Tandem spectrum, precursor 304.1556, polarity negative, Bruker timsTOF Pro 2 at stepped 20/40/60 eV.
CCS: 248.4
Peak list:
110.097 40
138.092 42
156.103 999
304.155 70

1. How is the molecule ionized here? [M-H]-
2. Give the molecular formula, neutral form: C17H23NO4
3. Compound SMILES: COc1cccc(CC(=O)N2CCCCC2CCC(=O)O)c1
